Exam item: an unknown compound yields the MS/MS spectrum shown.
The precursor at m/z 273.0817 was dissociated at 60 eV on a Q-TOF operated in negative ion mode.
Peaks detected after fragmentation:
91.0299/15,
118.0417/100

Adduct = [M-H]-
Formula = C13H14N4OS
Smiles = O=C(c1csc(Nc2ccccn2)n1)N1CCCC1
